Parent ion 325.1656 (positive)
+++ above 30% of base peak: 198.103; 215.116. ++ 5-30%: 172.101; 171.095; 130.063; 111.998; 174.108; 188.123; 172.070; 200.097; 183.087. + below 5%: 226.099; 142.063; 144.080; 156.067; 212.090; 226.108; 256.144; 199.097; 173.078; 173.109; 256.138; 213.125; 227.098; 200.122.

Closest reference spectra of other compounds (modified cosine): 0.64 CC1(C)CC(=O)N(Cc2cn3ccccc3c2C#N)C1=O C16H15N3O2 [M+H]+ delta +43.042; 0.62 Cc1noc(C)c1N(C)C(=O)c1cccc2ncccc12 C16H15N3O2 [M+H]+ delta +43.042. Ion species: [M+H]+. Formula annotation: C18H20N4O2. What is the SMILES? Cc1noc(C)c1N(C)C(=O)c1cc(N(C)C)nc2ccccc12. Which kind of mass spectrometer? Bruker timsTOF Pro 2. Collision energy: 40 eV.
